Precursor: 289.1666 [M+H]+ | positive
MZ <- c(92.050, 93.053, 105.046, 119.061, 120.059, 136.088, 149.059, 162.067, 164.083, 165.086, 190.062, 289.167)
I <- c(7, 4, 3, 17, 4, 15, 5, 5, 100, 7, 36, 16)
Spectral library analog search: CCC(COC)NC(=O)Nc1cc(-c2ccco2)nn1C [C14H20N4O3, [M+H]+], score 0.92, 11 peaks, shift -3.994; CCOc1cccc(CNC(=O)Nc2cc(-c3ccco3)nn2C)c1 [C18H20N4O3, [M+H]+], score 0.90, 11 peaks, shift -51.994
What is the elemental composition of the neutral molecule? C15H20N4O2
Formula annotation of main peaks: 190.062 C9H8N3O2+; 164.083 C8H10N3O+; 119.061 C7H7N2+
Structure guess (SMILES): CCC1(NC(=O)Nc2cc(-c3ccco3)nn2C)CCC1
Instrument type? Bruker timsTOF Pro 2
Collision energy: stepped 20/40/60 eV
CCS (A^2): 173.8
